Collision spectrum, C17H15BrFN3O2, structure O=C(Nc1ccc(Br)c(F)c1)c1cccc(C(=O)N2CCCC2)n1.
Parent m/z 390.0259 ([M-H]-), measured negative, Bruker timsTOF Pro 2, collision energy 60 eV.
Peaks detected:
78.0353   6 = C5H4N-, 78.9193   100 = Br-, 116.0144   2 = C7H2NO-, 134.0040   9 = C7HFNO-, 135.0116   4, 187.9515   6 = C6H4BrFN-, 193.9257   2, 213.9303   12
